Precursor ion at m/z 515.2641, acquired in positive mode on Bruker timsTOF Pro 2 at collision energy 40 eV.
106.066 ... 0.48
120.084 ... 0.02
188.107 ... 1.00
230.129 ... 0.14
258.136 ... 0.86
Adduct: [2M+H]+
Formula: C13H15N5O
Precursor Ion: C26H31N10O2+
Smiles: O=C(Nc1ccc(Cc2nnn[nH]2)cc1)C1CCC1
